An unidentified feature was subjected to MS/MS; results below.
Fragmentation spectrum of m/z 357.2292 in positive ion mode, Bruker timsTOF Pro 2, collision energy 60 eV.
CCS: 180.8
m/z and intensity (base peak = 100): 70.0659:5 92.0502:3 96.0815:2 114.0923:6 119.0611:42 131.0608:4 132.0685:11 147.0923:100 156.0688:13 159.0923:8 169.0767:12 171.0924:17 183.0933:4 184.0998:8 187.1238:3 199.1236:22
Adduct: [M+H]+
Neutral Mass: 356.2212
Precursor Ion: C20H29N4O2+
Fragments: 199.1236 C13H15N2+; 147.0923 C9H11N2+; 119.0611 C7H7N2+
Diagnostic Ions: 70.0659 = pyrrolinium (proline/pyrrolidine immonium)
Formula: C20H28N4O2
Rdbe: 9
Smiles: CCn1c(C2CCCN2C(=O)CNCC2CCCO2)nc2ccccc21
Name: 1-[2-(1-ethyl-1H-1,3-benzodiazol-2-yl)pyrrolidin-1-yl]-2-{[(oxolan-2-yl)methyl]amino}ethan-1-one
